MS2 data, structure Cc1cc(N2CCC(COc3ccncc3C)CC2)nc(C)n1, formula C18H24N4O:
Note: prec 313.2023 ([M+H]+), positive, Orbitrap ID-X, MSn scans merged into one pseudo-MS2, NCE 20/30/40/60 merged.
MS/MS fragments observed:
         m/z            I
=========================
     42.0338            2
     66.0337            8
     69.0697            3
    107.0602           13
    136.0867           14
    150.1023            4
    176.1181            4
    204.1494          100
    313.2021            4
